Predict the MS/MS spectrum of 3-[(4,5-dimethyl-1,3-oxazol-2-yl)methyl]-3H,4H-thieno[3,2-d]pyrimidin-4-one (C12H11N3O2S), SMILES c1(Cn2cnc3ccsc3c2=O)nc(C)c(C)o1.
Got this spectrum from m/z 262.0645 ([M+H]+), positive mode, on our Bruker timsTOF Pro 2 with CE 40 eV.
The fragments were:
+++ (>30%) | 110.060
++ (5-30%) | 69.034,153.012
CCS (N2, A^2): 155.8
